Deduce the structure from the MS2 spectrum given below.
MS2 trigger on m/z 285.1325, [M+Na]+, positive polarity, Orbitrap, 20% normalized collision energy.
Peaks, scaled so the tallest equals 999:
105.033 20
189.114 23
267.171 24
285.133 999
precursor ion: C13H18N4NaO2+
formula: C13H18N4O2
rdbe: 7
smiles: CC(C)(C)NC(=O)CCn1nc2ccccn2c1=O
